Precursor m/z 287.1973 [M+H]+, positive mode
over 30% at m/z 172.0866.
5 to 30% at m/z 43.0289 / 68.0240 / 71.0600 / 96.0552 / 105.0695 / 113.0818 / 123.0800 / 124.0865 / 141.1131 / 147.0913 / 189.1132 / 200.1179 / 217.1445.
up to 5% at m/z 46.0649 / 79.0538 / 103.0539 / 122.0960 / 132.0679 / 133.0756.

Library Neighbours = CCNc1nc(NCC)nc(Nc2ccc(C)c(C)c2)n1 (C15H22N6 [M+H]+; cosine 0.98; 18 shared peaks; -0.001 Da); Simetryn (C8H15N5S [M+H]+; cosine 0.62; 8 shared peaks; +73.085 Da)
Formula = C15H22N6
Smiles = CCNc1nc(NCC)nc(Nc2cc(C)cc(C)c2)n1
Instrument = Orbitrap ID-X
Collision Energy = NCE 60
